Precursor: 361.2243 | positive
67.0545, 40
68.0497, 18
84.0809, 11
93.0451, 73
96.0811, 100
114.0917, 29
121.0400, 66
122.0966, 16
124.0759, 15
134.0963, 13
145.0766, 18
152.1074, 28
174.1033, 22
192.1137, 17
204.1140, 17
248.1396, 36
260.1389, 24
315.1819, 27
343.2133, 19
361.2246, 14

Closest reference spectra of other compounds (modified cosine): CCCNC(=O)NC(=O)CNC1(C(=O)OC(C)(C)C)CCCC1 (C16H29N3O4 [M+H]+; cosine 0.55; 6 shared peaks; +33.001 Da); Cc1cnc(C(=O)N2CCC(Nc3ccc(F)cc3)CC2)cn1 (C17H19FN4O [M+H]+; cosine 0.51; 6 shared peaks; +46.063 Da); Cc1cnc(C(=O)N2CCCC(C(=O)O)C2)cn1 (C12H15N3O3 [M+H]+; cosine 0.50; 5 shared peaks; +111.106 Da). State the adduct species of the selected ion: [M+H]+. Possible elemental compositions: C19H28N4O3 (+2.5 ppm), C17H25FN8 (-4.4 ppm), C19H28F4N2 (-5.1 ppm); 29 CHNOPSFCl formulas within 10 ppm. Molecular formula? C19H28N4O3. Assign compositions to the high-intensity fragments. 315.1819 C17H23N4O2+; 248.1396 C13H18N3O2+; 152.1074 C9H14NO+; 121.0400 C6H5N2O+; 114.0917 C6H12NO+; 96.0811 C6H10N+; 93.0451 C5H5N2+; 67.0545 C5H7+. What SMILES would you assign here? Cc1cnc(C(=O)N2CC(C)(C)OC3(CN(CC4(O)CCC4)C3)C2)cn1. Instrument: Bruker timsTOF Pro 2. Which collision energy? 40 eV. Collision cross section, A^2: 192.9.
